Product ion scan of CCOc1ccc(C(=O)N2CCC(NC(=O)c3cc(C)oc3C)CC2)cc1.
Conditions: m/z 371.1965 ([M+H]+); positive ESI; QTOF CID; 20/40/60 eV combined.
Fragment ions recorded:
**over 30%** 149.0601 [C9H9O2+], 121.0288 [C7H5O2+]
**5 to 30%** 371.1971 [C21H27N2O4+], 123.0444 [C7H7O2+], 93.0337 [C6H5O+]
Ion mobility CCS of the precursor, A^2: 199.3
